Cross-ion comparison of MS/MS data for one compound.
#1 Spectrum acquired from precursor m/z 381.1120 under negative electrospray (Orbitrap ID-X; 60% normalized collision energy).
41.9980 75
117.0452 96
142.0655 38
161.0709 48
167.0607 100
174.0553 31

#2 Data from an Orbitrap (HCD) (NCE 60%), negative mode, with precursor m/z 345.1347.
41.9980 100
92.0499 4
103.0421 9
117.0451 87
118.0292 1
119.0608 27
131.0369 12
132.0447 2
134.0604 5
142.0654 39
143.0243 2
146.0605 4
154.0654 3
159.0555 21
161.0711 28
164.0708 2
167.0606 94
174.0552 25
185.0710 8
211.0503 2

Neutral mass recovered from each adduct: 346.1426 from 381.1120 as [M+Cl]-; 346.1420 from 345.1347 as [M-H]-.
Formula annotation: C20H18N4O2
Write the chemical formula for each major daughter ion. from the [M+Cl]- precursor, 167.0607 C11H7N2-, 117.0452 C7H5N2-, 41.9980 CNO-
Structure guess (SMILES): CC(=O)Nc1ccc(C=NNC(=O)c2cc3ccccc3nc2C)cc1
